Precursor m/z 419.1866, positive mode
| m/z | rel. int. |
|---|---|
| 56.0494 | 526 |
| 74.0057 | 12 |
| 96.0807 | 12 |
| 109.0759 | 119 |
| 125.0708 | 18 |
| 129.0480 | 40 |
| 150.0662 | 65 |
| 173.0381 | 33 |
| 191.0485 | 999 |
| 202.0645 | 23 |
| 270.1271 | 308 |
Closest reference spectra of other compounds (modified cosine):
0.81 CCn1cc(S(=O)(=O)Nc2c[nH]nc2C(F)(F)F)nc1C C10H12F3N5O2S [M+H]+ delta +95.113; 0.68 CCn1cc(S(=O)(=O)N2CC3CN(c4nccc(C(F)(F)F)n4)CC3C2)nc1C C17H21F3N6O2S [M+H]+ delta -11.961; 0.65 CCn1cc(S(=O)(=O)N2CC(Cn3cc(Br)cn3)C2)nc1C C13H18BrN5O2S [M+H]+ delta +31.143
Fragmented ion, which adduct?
[M+H]+
Proposed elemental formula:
C19H26N6O3S
Assign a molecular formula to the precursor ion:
C19H27N6O3S+
Interpreted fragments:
270.1271 C12H20N3O2S+, 150.0662 C7H8N3O+, 129.0480 C5H9N2S+, 109.0759 C6H9N2+, 56.0494 C3H6N+
Degrees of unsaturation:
10
Substructures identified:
sulfonamide, piperidine, imidazole
Which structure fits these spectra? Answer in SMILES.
CCn1cc(S(=O)(=O)N2CCC(COc3ccc4nc(C)cn4n3)CC2)nc1C
Instrument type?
Orbitrap ID-X
CE:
NCE 60%
